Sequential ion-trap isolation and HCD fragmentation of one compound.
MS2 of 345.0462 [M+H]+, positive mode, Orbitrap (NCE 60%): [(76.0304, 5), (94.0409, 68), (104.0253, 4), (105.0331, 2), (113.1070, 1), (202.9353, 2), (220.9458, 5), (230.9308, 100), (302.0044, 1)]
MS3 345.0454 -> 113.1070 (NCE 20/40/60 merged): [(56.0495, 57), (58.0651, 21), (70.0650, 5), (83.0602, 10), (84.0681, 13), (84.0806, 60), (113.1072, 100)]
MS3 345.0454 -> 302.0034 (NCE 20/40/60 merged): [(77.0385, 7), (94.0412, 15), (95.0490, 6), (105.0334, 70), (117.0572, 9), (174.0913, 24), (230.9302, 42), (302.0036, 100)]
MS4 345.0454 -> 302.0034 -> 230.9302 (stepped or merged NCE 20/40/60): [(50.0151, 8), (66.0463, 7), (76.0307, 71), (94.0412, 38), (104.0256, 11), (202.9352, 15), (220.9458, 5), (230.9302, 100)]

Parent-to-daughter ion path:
C13H18IN2O+ -(C7H5IO)-> C6H13N2+
C13H18IN2O+ -(C2H5N)-> C11H13INO+ -(C4H9N)-> C7H4IO+
- Molecular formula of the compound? C13H17IN2O
- Molecular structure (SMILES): CCN1CCN(C(=O)c2ccccc2I)CC1
- What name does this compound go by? (4-Ethylpiperazin-1-yl)(2-iodophenyl)methanone
